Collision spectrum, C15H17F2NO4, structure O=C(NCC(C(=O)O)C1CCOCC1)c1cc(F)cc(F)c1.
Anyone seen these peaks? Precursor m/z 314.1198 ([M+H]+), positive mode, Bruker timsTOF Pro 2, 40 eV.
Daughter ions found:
Masse 67.054, Int. 20 "C5H7+"
Masse 77.039, Int. 67 "C6H5+"
Masse 91.054, Int. 118 "C7H7+"
Masse 93.070, Int. 29 "C7H9+"
Masse 95.049, Int. 1000 "C6H7O+"
Masse 95.086, Int. 31 "C7H11+"
Masse 97.065, Int. 39 "C6H9O+"
Masse 109.065, Int. 34 "C7H9O+"
Masse 113.020, Int. 48 "C6H3F2+"
Masse 121.063, Int. 21 "C8H9O+"
Masse 139.076, Int. 42 "C8H11O2+"
Masse 141.015, Int. 389 "C7H3F2O+"
CCS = 240.1
